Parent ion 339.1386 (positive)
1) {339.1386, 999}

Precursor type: [M+H]+
Neutral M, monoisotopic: 338.1314
Neutral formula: C17H18N6S
Elemental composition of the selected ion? C17H19N6S+
MS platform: Orbitrap ID-X
CE: NCE 20%
